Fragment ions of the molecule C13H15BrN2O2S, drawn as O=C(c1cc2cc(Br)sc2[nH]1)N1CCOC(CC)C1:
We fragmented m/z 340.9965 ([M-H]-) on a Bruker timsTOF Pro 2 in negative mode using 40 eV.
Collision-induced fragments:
78.9190 66% Br-, 86.0237 3% C3H4NO2-, 118.9836 4% C6HNS-, 198.9086 10% C6H2BrNS-, 199.9168 100% C6H3BrNS-, 238.9264 3% C8H4BrN2S-, 243.9067 36%, 268.9354 4%, 286.9483 6% C9H8BrN2O2S-, 296.9740 6%, 310.9888 4% C12H12BrN2OS-, 314.9843 2%, 340.9966 52% C13H14BrN2O2S-
